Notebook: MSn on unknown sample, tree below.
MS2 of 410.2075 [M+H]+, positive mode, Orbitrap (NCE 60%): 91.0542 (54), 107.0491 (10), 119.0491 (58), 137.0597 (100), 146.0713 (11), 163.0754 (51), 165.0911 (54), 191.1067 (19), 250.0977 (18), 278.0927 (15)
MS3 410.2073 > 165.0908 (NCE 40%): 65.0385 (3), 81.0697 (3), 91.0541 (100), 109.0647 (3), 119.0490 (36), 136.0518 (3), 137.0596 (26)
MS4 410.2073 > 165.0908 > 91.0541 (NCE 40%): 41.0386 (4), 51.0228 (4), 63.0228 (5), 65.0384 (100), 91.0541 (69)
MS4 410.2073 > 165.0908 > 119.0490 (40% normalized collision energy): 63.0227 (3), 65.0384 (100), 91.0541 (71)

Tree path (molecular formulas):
C23H28N3O4+ -(C13H15N3O2)-> C10H13O2+ -(C3H6O2)-> C7H7+
C23H28N3O4+ -(C13H15N3O2)-> C10H13O2+ -(C2H6O)-> C8H7O+
Formula	C23H27N3O4
Smiles	CCOC(=O)c1nc(NCCc2ccc(OCC)c(OCC)c2)c2ccccc2n1
